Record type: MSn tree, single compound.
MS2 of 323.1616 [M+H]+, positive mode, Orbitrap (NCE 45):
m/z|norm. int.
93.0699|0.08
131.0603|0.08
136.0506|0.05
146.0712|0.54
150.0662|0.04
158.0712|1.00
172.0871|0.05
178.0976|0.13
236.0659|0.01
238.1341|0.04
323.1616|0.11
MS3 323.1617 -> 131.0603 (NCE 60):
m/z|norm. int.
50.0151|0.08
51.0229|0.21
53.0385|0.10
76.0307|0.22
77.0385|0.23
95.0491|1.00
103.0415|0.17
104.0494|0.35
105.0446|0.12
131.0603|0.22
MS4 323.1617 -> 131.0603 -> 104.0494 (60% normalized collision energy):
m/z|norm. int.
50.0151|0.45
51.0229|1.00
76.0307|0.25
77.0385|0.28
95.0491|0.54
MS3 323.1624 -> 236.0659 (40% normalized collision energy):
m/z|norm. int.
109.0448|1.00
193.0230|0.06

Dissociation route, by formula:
C17H19N6O+ -(C9H12N4O)-> C8H7N2+ -(CHN)-> C7H6N+
Question: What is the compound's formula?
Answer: C17H18N6O
Question: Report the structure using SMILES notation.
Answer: O=c1[nH]nc(C2C(C3CC3)CCN2c2ncnc3ccccc23)[nH]1
